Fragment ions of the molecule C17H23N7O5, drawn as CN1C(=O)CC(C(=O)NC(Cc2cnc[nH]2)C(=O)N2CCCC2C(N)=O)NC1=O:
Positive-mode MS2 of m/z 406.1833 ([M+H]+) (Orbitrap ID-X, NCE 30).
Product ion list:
115.086 999 C5H11N2O+
264.109 930 C11H14N5O3+
292.104 687 C12H14N5O4+
70.065 295 C4H8N+
110.071 231 C5H8N3+
406.183 39 C17H24N7O5+
166.061 23 C7H8N3O2+
